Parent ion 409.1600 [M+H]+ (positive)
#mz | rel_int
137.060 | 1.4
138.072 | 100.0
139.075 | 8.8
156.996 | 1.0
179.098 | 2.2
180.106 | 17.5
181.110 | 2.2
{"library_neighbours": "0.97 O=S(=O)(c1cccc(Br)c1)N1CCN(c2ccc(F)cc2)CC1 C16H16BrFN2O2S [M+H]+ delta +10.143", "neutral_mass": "408.1519", "formula": "C20H25FN2O4S", "precursor_ion": "C20H26FN2O4S+", "smiles": "c1(N2CCN(S(=O)(=O)c3cc(OCC)ccc3OCC)CC2)ccc(F)cc1", "instrument": "Bruker timsTOF Pro 2", "collision_energy": "40 eV", "ccs": "195.8"}
